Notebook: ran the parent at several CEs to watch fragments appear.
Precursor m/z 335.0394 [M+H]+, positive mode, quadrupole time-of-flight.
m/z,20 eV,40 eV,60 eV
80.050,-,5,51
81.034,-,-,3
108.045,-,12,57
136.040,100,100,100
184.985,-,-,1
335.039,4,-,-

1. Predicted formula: C15H15BrN2O2
2. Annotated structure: Cc1ccc(C(=O)N(C)c2ccc(Br)c(C)c2)c(=O)[nH]1
